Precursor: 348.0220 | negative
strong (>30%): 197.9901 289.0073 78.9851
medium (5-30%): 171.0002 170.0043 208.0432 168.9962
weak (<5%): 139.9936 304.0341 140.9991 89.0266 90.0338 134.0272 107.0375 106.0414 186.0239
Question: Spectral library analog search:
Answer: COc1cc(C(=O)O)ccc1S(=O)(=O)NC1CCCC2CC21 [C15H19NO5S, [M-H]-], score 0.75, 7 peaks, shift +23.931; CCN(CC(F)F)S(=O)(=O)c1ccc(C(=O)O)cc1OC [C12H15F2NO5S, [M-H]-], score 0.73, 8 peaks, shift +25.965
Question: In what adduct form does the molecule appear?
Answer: [M-H]-
Question: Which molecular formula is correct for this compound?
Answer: C12H15NO7S2
Question: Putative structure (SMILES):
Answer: COc1cc(C(=O)O)ccc1S(=O)(=O)NC1CCS(=O)(=O)C1
Question: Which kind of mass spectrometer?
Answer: Bruker timsTOF Pro 2
Question: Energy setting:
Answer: 40 eV
Question: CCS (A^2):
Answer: 196.4
